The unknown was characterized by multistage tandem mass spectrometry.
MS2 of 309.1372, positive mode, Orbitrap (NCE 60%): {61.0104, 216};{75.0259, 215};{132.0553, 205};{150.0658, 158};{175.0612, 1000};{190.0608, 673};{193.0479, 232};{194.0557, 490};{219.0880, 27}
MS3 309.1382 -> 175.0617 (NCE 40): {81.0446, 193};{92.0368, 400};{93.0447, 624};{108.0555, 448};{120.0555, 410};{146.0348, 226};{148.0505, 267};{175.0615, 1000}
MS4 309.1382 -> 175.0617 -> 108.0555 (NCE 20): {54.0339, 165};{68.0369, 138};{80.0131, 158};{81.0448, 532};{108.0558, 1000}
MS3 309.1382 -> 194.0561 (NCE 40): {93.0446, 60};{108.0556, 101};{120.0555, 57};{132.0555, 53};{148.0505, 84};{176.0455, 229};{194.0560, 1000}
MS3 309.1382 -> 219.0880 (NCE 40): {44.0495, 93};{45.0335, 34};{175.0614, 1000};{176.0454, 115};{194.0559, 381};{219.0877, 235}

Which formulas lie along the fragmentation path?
C14H21N4O2S+ -(C6H14OS)-> C8H7N4O+
C14H21N4O2S+ -(C4H10S)-> C10H11N4O2+
Give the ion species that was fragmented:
[M+H]+
Composition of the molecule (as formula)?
C14H20N4O2S
Which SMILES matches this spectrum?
COc1c(C(=O)NCCSC(C)C)cnc2c1cnn2C
